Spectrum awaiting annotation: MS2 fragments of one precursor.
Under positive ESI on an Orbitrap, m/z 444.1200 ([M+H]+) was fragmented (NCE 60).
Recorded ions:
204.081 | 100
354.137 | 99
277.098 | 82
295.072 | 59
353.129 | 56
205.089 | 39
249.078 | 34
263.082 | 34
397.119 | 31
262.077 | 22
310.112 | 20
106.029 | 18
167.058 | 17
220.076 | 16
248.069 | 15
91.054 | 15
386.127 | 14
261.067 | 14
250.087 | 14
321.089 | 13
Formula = C24H17N3O6
Smiles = COc1ccc2nc(C=Cc3cccc([N+](=O)[O-])c3)n(-c3ccc(C(=O)O)cc3)c(=O)c2c1
Name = QNZ46
